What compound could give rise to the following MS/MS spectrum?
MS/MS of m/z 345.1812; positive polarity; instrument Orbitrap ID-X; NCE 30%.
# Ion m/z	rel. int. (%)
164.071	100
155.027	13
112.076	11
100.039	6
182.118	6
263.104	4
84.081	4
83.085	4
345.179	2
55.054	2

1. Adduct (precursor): [M+H]+
2. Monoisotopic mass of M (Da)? 344.1736
3. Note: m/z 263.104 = C13H15N2O4+
4. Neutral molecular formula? C19H24N2O4
5. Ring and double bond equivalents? 9
6. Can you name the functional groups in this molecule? amide; lactam; benzene ring
7. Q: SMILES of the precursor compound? C1CC(C(C)NC(=O)C2CC(=O)N(c3ccc4c(c3)OCCO4)C2)C1
